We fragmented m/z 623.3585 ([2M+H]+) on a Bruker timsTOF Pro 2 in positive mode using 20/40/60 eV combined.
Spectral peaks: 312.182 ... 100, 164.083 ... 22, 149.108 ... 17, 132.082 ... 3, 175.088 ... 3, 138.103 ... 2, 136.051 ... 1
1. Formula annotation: C17H21N5O
2. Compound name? N-(3-cyclopropyl-1-methyl-1H-pyrazol-4-yl)-2-(pyridin-3-yl)pyrrolidine-1-carboxamide
3. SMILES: N1(C(=O)Nc2cn(C)nc2C2CC2)CCCC1c1cccnc1
